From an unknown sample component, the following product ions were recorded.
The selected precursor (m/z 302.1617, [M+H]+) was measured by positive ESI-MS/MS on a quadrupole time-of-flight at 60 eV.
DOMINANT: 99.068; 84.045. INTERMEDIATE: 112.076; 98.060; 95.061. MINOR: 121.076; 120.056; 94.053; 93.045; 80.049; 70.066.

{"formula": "C15H19N5O2", "smiles": "CC1OCCN(Cc2ncccn2)C1c1nc(C2CC2)no1"}
